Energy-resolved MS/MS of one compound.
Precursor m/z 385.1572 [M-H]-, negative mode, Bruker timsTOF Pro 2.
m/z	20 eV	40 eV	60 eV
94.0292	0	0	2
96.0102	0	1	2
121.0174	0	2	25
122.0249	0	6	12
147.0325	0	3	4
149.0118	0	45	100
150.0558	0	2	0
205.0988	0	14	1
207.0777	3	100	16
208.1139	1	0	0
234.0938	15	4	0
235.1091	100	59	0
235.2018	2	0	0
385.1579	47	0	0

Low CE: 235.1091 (C12H15N2O3-) most intense. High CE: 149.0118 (C7H3NO3-) most intense.
Major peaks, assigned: 235.1091 C12H15N2O3-; 234.0938 C13H13FNO2-; 207.0777 C10H11N2O3-; 205.0988 C11H13N2O2-; 149.0118 C7H3NO3-; 122.0249 C6H4NO2-; 121.0174 C6H3NO2-
What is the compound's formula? C21H23FN2O4
Identify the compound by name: N-{[(2,3-dihydro-1,4-benzodioxin-6-yl)carbamoyl]methyl}-N-ethyl-3-(4-fluorophenyl)propanamide
Structure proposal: CCN(CC(=O)Nc1ccc2c(c1)OCCO2)C(=O)CCc1ccc(F)cc1
